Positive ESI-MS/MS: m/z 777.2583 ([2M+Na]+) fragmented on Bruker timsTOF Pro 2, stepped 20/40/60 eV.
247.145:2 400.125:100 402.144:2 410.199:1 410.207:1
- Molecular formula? C19H18F3N3O2
